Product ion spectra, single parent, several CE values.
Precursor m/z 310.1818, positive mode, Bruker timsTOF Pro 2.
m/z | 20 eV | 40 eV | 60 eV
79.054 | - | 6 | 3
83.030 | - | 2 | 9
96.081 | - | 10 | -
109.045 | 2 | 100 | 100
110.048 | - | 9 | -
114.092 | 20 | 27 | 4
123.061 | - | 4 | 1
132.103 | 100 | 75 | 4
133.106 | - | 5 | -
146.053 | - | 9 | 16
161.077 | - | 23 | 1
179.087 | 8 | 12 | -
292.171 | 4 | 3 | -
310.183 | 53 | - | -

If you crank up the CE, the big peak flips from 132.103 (C6H14NO2+) to 109.045 (C7H6F+).
adduct	[M+H]+
fragments	179.087 C11H12FO+, 161.077 C11H10F+, 146.053 C10H7F+, 132.103 C6H14NO2+, 114.092 C6H12NO+, 109.045 C7H6F+, 96.081 C6H10N+
formula	C17H24FNO3
smiles	CC(CC(=O)N1C(CO)CCC1CO)Cc1cccc(F)c1
